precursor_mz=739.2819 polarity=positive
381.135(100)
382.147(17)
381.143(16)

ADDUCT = [2M+Na]+
NEUTRAL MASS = 358.1463
FORMULA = C18H22N4O2S
INSTRUMENT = Bruker timsTOF Pro 2
COLLISION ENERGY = 20 eV
CCS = 269.4
